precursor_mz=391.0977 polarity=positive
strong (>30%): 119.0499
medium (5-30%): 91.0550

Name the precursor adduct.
[M+H]+
Q: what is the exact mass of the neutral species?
390.0902
Which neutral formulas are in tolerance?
C15H16F6O5 (+0.6 ppm), C20H20Cl2N2O2 (+0.6 ppm), C18H16ClF5N2 (-4.6 ppm), C11H20F6N2O2S2 (+8.7 ppm), C12H20ClF5O6 (+9.1 ppm); 191 CHNOPSFCl formulas within 10 ppm
Deduce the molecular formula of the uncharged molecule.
C20H20Cl2N2O2
Major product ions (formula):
119.0499 C8H7O+, 91.0550 C7H7+
Double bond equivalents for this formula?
11
Structure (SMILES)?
Cc1ccc(C(=O)N2CCC(C(=O)Nc3ccc(Cl)c(Cl)c3)CC2)cc1
Which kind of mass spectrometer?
Bruker timsTOF Pro 2
CE:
40 eV
CCS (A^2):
198.2
